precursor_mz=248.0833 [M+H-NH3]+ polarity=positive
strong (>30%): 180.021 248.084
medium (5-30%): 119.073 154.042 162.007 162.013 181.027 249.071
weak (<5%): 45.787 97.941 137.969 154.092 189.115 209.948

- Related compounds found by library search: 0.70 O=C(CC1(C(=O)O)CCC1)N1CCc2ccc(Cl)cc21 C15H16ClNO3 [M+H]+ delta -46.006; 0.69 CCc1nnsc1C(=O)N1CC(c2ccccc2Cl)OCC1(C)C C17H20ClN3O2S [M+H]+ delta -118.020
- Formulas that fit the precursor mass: C14H17ClN2O (-1.4 ppm), C11H20O5S (-2.2 ppm), C7H16F4N4S (-2.3 ppm), C15H12N4O (+5.5 ppm), C13H22Cl2O (-8.3 ppm); 20 CHNOPSFCl formulas within 10 ppm
- State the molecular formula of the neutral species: C14H17ClN2O
- Which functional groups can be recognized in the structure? amide; primary amine; benzene ring; aryl chloride
- Proposed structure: NC1CCCC1C(=O)N1CCc2c(Cl)cccc21
- MS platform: Bruker timsTOF Pro 2
- Collision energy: 20 eV
- CCS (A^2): 150.9
